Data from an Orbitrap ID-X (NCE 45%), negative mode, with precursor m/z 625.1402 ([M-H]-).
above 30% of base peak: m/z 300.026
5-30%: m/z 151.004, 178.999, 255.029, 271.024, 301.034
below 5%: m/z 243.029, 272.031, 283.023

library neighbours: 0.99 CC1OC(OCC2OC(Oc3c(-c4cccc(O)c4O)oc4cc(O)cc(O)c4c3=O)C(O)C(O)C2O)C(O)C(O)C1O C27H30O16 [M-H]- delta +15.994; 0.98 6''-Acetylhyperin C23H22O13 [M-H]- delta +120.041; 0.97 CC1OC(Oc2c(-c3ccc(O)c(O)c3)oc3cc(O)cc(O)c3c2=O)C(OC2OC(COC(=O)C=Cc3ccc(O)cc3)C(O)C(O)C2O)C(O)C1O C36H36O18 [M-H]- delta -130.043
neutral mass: 626.1483
formula: C27H30O17
fragments: 301.034 C15H9O7-; 300.026 C15H8O7-; 271.024 C14H7O6-; 255.029 C14H7O5-; 151.004 C7H3O4-
np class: Shikimates and Phenylpropanoids > Flavonoids > Flavonols
smiles: O(C1OC(CO)C(O)C(O)C1O)C1C(CO)OC(Oc2c(-c3ccc(O)c(O)c3)oc3cc(O)cc(O)c3c2=O)C(O)C1O
reported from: Prunus persica, Prunus dulcis, Prunus avium
